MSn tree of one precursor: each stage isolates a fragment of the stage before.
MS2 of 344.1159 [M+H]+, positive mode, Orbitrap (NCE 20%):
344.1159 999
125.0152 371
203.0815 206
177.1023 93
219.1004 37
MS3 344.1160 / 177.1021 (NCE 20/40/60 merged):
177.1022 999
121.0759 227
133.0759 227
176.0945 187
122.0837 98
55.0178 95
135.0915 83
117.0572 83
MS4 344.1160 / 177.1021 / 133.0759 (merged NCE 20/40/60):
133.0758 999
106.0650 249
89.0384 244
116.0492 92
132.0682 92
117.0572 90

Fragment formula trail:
C18H19ClN3O2+, minus C8H6ClNO gives C10H13N2O+, minus C2H4O gives C8H9N2+
{"formula": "C18H18ClN3O2", "smiles": "CN1C(=O)CCc2cc(NC(=O)NCc3ccc(Cl)cc3)ccc21"}
